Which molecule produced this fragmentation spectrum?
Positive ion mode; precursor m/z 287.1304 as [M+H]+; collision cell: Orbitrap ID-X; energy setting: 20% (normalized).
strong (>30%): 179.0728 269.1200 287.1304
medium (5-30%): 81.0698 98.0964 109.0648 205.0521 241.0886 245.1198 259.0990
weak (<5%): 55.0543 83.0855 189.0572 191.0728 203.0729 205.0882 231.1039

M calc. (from [M+H]+): 287.1304 - 1.0073 = 286.1231 Da
12 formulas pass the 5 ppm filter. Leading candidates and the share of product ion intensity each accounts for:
C15H15FN4O +0.5 ppm, 100%
C8H23N4O3PS +1.0 ppm, 97%
C7H19FN6O3S +2.7 ppm, 97%
Top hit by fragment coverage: C15H15FN4O [+0.5 ppm, RDBE 10]
Can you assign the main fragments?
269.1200 C15H14FN4+, loss of water (H2O)
259.0990 C13H12FN4O+, loss of ethylene (C2H4)
205.0521 C9H6FN4O+, loss of C6H10
179.0728 C8H8FN4+, loss of C7H8O
98.0964 C6H12N+, loss of C9H4FN3O
Taken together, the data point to N-[1-(3-fluoropyridin-2-yl)-1H-pyrazol-3-yl]spiro[2.3]hexane-1-carboxamide (C15H15FN4O; O=C(Nc1ccn(-c2ncccc2F)n1)C1CC12CCC2).
